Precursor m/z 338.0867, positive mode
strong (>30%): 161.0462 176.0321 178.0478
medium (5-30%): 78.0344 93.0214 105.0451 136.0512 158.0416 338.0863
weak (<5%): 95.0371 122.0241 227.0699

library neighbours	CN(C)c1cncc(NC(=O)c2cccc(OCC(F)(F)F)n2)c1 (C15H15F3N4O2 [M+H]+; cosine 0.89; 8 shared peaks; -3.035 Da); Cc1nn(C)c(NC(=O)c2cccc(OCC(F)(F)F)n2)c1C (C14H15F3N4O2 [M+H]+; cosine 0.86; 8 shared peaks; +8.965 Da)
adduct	[M+H]+
formula	C14H10F3N5O2
groups	amide, benzene ring, pyridine, trifluoromethyl
smiles	C(=O)(Nc1ccc2[nH]nnc2c1)c1cccc(OCC(F)(F)F)n1
name	N-(1H-1,2,3-benzotriazol-5-yl)-6-(2,2,2-trifluoroethoxy)pyridine-2-carboxamide
instrument	Bruker timsTOF Pro 2
collision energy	40 eV
ccs	177.7
